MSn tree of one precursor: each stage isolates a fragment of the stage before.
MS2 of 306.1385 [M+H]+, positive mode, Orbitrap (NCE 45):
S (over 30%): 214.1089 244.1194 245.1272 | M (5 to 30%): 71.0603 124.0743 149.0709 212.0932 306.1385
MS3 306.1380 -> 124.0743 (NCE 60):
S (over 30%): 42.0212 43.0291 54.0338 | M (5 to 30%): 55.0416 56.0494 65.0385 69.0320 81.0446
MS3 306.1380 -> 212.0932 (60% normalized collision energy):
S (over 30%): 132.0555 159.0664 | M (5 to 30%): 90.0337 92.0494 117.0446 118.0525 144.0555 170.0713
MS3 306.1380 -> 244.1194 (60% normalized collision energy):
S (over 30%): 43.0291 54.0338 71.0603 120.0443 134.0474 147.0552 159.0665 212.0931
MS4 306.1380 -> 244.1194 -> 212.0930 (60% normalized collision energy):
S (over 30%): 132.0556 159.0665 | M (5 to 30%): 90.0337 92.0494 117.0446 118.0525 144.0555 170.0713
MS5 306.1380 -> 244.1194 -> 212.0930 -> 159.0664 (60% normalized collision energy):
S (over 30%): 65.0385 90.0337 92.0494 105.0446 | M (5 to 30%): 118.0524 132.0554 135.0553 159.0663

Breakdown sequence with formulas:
C14H20N5OS+ -(C9H12NOS)-> C5H8N4+
C14H20N5OS+ -(C3H10OS)-> C11H10N5+
C14H20N5OS+ -(C2H6S)-> C12H14N5O+ -(CH4O)-> C11H10N5+ -(C3H3N)-> C8H7N4+
What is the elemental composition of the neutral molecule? C14H19N5OS. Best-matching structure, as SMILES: CCSC(C)c1nc(N)nc(Nc2ccccc2OC)n1.
